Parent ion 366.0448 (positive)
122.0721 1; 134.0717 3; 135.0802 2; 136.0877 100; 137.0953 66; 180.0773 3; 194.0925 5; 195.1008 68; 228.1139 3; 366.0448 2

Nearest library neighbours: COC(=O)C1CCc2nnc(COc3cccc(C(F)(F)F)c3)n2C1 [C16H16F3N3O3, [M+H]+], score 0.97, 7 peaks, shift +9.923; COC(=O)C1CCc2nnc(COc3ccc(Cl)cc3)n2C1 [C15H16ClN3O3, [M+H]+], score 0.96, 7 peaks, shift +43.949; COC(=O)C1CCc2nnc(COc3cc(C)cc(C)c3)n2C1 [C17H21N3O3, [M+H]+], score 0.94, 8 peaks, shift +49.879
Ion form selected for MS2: [M+H]+
Which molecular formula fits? C15H16BrN3O3
Which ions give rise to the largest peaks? 194.0925 C9H12N3O2+; 136.0877 C7H10N3+; 134.0717 C7H8N3+
Write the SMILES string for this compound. COC(=O)C1CCc2nnc(COc3ccc(Br)cc3)n2C1
Instrument: Bruker timsTOF Pro 2
Energy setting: 40 eV
CCS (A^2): 178.6
